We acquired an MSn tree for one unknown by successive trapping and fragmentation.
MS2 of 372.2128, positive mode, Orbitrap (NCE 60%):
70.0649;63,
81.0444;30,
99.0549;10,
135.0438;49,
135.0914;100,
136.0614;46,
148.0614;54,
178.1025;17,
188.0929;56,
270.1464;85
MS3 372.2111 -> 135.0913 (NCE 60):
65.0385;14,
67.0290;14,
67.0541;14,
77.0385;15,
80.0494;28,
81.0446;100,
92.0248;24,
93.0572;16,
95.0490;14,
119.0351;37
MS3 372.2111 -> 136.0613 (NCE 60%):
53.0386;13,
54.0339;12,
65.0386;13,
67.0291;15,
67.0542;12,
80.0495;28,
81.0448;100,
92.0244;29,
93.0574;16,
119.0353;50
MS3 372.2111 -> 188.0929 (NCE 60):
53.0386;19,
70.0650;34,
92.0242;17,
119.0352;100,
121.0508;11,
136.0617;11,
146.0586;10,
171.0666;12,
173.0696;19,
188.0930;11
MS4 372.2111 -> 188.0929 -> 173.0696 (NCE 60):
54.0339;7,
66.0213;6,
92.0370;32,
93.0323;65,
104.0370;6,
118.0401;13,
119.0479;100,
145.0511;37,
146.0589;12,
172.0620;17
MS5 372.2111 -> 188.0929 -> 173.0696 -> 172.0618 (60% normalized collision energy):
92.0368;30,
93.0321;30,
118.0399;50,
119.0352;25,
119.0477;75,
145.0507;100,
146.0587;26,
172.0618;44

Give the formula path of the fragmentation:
C18H26N7O2+ -(C10H15N5O2)-> C8H11N2+
C18H26N7O2+ -(C9H16N2O2)-> C9H10N5+ -(CH3)-> C8H7N5+ -(H)-> C8H6N5+
adduct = [M+H]+
formula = C18H25N7O2
smiles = C(n1cnc2c(N3CCCC(c4ccn[nH]4)C3)ncnc21)C(C)(CO)CO
